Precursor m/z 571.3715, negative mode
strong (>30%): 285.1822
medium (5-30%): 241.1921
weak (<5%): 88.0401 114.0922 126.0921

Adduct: [2M-H]-
Formula: C14H26N2O4
Groups: carboxylic acid; amide; tertiary amine; morpholine
Smiles: C1(C)CN(C(C(=O)N(C)CC(=O)O)C(C)C)CC(C)O1
Instrument: Bruker timsTOF Pro 2
Collision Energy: 40 eV
Ccs: 242.5
